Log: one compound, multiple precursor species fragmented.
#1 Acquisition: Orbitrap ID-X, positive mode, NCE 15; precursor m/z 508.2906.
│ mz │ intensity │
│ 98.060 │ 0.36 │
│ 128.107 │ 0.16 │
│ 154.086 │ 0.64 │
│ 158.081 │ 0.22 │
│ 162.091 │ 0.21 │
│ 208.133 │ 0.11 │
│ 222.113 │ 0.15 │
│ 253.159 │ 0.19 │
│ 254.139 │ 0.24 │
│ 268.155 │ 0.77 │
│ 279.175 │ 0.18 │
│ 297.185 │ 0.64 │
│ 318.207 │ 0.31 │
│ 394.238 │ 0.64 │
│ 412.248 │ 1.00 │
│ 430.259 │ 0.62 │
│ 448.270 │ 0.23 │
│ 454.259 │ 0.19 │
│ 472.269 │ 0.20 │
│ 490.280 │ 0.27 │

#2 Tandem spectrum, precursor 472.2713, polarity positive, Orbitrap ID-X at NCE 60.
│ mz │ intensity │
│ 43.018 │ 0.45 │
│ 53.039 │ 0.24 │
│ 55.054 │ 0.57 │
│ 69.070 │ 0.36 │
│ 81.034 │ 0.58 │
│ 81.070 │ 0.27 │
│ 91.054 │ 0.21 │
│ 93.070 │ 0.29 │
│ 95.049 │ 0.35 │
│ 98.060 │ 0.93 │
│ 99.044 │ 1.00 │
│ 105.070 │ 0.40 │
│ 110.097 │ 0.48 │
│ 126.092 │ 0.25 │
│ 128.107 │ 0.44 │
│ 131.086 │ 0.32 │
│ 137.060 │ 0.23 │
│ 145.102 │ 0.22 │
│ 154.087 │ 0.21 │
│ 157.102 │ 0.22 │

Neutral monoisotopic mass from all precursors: 507.2833 from 508.2906 as [M+H]+, 507.2852 from 472.2713 as [M+H-2H2O]+.
formula: C27H41NO8
fragments: from the [M+H]+ precursor, 412.248 C25H34NO4+; 394.238 C25H32NO3+; 297.185 C20H25O2+; 268.155 C14H22NO4+; 154.086 C8H12NO2+
class: Fatty Acyls
smiles: C1(C)CC(NC(=O)C=CC(C)OC(C)=O)C(C)OC1CC=C(C)C=CC1OC(C)(O)CC2(CO2)C1O
reported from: Burkholderia thailandensis
